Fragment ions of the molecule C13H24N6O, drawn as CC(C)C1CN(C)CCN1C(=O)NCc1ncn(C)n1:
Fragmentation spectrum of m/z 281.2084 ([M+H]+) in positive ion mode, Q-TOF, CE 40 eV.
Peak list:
ProductMz, Rel. Int., Annotation
87.092, 13, C4H11N2+
96.056, 4, C4H6N3+
98.084, 4, C5H10N2+
100.112, 24, C6H14N+
113.071, 16, C5H9N2O+
126.128, 6, C8H16N+
141.139, 6, C8H17N2+
143.155, 100, C8H19N2+
CCS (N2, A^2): 165.3
